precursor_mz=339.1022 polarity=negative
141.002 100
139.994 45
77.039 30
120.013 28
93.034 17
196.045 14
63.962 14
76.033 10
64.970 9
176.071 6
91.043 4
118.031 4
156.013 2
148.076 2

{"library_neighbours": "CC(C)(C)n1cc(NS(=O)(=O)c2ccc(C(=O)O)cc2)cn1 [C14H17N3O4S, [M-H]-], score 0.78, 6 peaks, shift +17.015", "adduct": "[M-H]-", "neutral_mass": "340.1093", "candidate_formulas": "C15H20N2O5S (+0.5 ppm), C16H22ClN2O2P (-3.7 ppm), C19H12N6O (+6.5 ppm), C12H22Cl2N4O3 (+7.6 ppm); 84 CHNOPSFCl formulas within 10 ppm", "formula": "C15H20N2O5S", "fragments": "196.045 C9H10NO2S-, 141.002 C6H5O2S-, 139.994 C6H4O2S-, 120.013 C3H6NO2S-, 77.039 C6H5-, 76.033 C6H4-, 64.970 HO2S-, 63.962 O2S-", "smiles": "CC(C)(CC(=O)O)NC(=O)c1ccc(S(=O)(=O)NC2CC2)cc1", "instrument": "Bruker timsTOF Pro 2", "collision_energy": "60 eV", "ccs": "185.7"}
